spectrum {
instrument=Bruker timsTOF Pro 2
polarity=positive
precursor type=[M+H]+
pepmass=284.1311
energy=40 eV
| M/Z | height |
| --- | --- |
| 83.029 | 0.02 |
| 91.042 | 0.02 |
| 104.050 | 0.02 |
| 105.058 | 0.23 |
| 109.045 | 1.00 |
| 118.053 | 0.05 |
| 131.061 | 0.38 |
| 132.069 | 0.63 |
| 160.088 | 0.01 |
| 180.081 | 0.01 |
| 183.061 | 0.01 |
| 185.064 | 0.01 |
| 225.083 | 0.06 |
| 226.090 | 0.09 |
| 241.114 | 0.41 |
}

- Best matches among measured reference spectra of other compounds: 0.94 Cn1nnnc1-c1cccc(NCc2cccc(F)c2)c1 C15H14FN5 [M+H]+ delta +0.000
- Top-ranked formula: C15H14FN5
- Product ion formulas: 109.045 C7H6F+
- Hallmark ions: 109.045 = fluorobenzyl
- SMILES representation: Cn1nnnc1-c1cccc(NCc2ccccc2F)c1
- Compound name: N-[(2-fluorophenyl)methyl]-3-(1-methyl-1H-1,2,3,4-tetrazol-5-yl)aniline
